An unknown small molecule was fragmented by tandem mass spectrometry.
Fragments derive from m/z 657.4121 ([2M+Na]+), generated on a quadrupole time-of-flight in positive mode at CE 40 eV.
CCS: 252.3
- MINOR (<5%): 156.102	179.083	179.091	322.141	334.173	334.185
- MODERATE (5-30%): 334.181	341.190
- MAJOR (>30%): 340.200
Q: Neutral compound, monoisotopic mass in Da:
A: 317.2103
Q: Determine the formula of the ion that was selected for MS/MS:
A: C36H54N6NaO4+
Q: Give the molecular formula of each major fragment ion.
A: 340.200 C18H27N3NaO2+
Q: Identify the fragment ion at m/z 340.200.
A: C18H27N3NaO2+
Q: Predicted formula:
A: C18H27N3O2
Q: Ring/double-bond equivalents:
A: 7
Q: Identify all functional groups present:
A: alcohol, tertiary amine, benzene ring, pyrrolidine, imidazole
Q: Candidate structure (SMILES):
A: CCOCC(O)CN1CCCC1c1nc2ccccc2n1CC
Q: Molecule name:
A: 1-ethoxy-3-[2-(1-ethyl-1H-1,3-benzodiazol-2-yl)pyrrolidin-1-yl]propan-2-ol
